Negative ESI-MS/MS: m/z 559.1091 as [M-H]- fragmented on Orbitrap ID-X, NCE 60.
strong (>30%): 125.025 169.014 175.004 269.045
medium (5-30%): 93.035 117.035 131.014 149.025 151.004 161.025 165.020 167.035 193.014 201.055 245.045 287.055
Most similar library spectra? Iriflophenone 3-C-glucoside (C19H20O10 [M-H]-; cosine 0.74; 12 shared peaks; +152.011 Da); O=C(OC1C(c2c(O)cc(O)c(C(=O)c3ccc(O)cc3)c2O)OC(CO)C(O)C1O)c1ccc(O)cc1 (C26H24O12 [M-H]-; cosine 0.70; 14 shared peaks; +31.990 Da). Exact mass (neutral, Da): 560.1166. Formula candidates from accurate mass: C26H24O14 (-0.4 ppm), C22H29ClN4O7S2 (-0.4 ppm), C23H20Cl2F2N10O (-0.5 ppm), C19H33Cl2F2O10P (+1.3 ppm), C19H27Cl2N10O2PS (+1.8 ppm); 410 CHNOPSFCl formulas within 5 ppm. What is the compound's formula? C26H24O14. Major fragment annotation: 287.055 C15H11O6-, 269.045 C15H9O5-, 175.004 C9H3O4-, 169.014 C7H5O5-, 125.025 C6H5O3-. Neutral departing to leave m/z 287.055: C11H12O8. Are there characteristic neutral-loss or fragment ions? 169.014 = gallate. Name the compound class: Carbohydrates and carbohydrate conjugates. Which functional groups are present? ester, ketone, phenol, alcohol, benzene ring. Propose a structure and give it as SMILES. O=C(OC1C(c2c(O)cc(O)c(C(=O)c3ccc(O)cc3)c2O)OC(CO)C(O)C1O)c1cc(O)c(O)c(O)c1.
